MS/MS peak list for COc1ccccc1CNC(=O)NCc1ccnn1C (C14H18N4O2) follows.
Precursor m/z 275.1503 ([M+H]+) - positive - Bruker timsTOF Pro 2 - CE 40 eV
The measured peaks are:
91.055:100 95.061:77 138.067:58 121.065:25 93.070:10 83.061:7 77.040:2
